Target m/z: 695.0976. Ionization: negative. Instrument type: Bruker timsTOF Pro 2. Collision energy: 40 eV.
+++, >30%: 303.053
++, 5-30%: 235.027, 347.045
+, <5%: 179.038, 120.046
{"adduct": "[2M-H]-", "formula": "C16H13ClN2O5", "fragments": "235.027 C11H8ClN2O2-; 179.038 C9H8ClN2-", "rdbe": "11", "smiles": "O=C(O)c1ccc(C(=O)NC2CCN(c3ccccc3Cl)C2=O)o1"}
